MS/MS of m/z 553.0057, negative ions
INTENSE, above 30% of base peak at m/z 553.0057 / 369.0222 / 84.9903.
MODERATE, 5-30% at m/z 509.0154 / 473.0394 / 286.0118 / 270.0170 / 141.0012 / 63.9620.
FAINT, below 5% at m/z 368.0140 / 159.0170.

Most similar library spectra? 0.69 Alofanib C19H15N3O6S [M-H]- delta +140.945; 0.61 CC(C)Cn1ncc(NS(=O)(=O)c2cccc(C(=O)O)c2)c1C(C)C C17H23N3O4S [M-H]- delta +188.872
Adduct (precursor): [M-H]-
Candidate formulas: C22H7Cl2F3N10O (-0.7 ppm), C21H13ClF6N2O5S (-1.5 ppm), C27H12Cl2N6O2S (+1.9 ppm), C20H14ClF2N6O5PS (-2.0 ppm), C19H16ClFO16 (+3.4 ppm); 417 CHNOPSFCl formulas within 5 ppm
From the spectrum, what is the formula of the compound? C21H13ClF6N2O5S
Annotate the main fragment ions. 509.0154 C20H12ClF6N2O3S-; 141.0012 C6H5O2S-; 84.9903 CF3O-
Which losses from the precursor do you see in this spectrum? CO2 (carbon dioxide) to 509.0154
Which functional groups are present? carboxylic acid; sulfonamide; benzene ring; pyridine; trifluoromethyl; aryl chloride
Enter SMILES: O=C(O)c1ccc(S(=O)(=O)N(Cc2ccc(OC(F)(F)F)cc2)c2ncc(C(F)(F)F)cc2Cl)cc1
Instrument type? Orbitrap ID-X
CE: stepped or merged NCE 20/30/60
